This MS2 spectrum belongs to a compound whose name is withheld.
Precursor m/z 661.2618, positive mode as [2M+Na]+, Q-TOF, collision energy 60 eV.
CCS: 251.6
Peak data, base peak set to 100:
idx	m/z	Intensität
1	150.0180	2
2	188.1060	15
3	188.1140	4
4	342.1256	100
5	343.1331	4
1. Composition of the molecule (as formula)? C16H21N3O2S
2. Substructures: urea, benzene ring, thiazole
3. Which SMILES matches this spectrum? N(C(=O)NC(C)COc1cccc(C)c1)C(C)c1nccs1
